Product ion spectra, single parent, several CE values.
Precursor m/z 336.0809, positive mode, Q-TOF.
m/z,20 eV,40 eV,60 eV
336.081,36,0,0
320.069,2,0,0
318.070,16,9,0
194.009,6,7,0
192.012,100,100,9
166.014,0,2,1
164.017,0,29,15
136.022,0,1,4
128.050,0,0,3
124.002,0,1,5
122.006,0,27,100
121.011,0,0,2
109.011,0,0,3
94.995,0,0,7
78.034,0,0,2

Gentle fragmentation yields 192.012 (C9H6NO2S+) as the main ion, while stronger fragmentation makes 122.006 (C6H4NS+) the main ion.
Which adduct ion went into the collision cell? [M+H]+. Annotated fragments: 318.070 C18H12N3OS+; 192.012 C9H6NO2S+; 164.017 C8H6NOS+; 122.006 C6H4NS+. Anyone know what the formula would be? C18H13N3O2S. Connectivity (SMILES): O=C1CSc2ccc(C(=O)Nc3cccc4cccnc34)cc2N1.
